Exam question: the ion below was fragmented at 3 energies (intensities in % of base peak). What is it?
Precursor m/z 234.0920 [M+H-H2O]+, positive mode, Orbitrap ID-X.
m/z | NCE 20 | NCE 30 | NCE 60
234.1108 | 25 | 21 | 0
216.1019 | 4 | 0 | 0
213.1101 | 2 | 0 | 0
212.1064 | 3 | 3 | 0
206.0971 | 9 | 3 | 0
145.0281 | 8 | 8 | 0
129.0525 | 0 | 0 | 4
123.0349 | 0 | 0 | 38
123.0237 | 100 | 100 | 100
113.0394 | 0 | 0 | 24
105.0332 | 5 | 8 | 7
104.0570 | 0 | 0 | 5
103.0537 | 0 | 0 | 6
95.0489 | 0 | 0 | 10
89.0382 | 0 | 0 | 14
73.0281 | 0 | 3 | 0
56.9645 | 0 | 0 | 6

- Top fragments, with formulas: 123.0237 C7H4FO+; 89.0382 C7H5+
- Candidate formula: C13H14FNO3
- Structural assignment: O=C(O)C1CCCN(C(=O)c2ccccc2F)C1
